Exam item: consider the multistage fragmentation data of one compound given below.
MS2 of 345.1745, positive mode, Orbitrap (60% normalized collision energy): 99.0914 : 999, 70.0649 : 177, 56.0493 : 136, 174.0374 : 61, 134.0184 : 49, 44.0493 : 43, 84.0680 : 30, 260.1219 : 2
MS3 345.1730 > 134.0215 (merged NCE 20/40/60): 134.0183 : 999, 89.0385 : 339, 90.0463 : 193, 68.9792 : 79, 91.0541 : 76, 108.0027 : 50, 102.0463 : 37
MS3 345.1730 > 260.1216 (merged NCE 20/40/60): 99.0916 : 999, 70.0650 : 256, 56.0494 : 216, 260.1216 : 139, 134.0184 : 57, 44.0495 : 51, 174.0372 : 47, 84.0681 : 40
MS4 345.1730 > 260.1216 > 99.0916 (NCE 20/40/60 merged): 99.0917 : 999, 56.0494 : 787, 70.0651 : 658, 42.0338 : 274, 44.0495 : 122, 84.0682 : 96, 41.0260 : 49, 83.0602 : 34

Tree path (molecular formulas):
C18H25N4OS+ -(C4H7NO)-> C14H18N3S+ -(C9H7NS)-> C5H11N2+
adduct: [M+H]+
formula: C18H24N4OS
smiles: c1ccccc1-c1csc(CN2CCN(C(=O)NC(C)C)CC2)n1
